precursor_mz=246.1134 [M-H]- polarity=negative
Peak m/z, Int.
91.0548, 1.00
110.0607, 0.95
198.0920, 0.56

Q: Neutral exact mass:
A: 247.1208
Q: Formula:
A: C14H17NO3
Q: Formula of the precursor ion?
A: C14H16NO3-
Q: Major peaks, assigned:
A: 198.0920 C13H12NO-, 110.0607 C6H8NO-, 91.0548 C7H7-
Q: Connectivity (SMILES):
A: c1ccc(C)c(C(=O)N2CCCCC2C(=O)O)c1
Q: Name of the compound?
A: 1-(2-METHYLBENZOYL)PIPERIDINE-2-CARBOXYLIC ACID
Q: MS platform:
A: Orbitrap ID-X
Q: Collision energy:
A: NCE 60
